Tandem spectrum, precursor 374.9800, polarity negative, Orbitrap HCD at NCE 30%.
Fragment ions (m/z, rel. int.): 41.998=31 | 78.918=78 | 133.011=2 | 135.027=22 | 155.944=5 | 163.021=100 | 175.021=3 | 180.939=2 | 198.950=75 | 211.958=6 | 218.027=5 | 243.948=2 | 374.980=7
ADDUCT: [M-H]-
FORMULA: C16H13BrN2O2S
GROUPS: amide, pyridine, furan, thiophene, aryl bromide
SMILES: O=C(NCC(c1ccsc1)c1ccco1)c1cncc(Br)c1
NAME: 5-bromo-N-[2-(furan-2-yl)-2-(thiophen-3-yl)ethyl]pyridine-3-carboxamide
